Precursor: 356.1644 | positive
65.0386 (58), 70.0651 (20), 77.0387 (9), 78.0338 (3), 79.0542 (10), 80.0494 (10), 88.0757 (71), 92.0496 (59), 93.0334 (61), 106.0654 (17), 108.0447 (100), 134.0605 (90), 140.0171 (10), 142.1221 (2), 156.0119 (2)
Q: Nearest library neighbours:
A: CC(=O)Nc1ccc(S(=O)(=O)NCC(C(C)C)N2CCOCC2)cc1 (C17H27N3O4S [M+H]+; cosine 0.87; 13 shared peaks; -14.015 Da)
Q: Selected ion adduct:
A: [M+H]+
Q: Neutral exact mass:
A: 355.1566
Q: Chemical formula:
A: C16H25N3O4S
Q: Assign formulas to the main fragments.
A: 134.0605 C8H8NO+; 93.0334 C6H5O+; 88.0757 C4H10NO+
Q: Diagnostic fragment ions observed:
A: 77.0387 = phenyl
Q: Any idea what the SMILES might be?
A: C(C)(C)(CNS(=O)(=O)c1ccc(NC(C)=O)cc1)N1CCOCC1
Q: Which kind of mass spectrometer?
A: Bruker timsTOF Pro 2
Q: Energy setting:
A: 60 eV
Q: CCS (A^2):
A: 185.3
